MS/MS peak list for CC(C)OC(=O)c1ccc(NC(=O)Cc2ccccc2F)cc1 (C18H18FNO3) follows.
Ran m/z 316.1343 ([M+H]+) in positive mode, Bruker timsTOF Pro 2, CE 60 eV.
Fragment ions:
77.039	30
83.029	13
92.050	3
93.058	4
94.065	31
109.045	100
120.045	4
